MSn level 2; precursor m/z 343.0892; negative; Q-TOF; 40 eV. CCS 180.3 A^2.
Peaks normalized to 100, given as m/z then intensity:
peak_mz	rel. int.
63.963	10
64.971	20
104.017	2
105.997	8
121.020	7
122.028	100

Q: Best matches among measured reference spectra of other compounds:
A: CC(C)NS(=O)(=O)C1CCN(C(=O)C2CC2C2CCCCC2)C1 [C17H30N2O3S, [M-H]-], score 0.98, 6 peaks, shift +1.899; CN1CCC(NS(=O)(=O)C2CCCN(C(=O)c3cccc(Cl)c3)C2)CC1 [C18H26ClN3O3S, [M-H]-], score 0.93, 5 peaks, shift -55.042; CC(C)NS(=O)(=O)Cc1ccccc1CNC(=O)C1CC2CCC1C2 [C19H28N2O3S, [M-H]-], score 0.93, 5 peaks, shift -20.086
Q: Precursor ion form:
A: [M-H]-
Q: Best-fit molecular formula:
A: C15H21ClN2O3S
Q: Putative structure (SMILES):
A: Cc1ccc(C(=O)N2CCC(S(=O)(=O)NC(C)C)C2)c(Cl)c1
